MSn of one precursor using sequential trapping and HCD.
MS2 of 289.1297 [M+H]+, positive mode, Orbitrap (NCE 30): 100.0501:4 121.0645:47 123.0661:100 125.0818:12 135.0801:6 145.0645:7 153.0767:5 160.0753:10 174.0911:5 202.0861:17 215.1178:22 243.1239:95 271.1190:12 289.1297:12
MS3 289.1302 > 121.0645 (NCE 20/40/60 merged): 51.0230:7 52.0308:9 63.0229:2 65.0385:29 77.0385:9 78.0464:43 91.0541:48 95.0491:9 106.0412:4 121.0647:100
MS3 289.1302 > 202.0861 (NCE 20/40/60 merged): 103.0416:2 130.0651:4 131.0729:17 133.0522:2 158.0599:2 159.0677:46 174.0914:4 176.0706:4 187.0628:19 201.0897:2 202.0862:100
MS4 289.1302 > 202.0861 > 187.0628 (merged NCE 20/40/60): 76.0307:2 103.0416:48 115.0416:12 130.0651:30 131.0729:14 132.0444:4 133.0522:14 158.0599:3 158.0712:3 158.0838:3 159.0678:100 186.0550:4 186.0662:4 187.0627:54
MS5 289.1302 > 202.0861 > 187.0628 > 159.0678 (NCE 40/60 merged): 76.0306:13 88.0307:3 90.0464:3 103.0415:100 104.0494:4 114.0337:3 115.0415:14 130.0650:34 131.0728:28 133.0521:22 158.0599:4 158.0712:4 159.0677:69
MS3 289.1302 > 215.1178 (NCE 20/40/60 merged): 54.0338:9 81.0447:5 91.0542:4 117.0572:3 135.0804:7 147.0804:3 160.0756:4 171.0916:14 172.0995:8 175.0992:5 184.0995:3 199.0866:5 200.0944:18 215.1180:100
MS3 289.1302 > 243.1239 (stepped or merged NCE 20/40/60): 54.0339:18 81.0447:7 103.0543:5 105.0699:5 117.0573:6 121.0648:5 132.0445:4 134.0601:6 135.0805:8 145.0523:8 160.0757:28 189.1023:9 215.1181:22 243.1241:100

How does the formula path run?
C14H17N4O3+ -(C6H8N4O2)-> C8H9O+
C14H17N4O3+ -(C2H5N3O)-> C12H12NO2+ -(CH3)-> C11H9NO2+ -(CO)-> C10H9NO+
C14H17N4O3+ -(CH2O2)-> C13H15N4O+
{"formula": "C14H16N4O3", "smiles": "COc1cccc(C(O)C(=O)N2CCn3cnnc3C2)c1"}
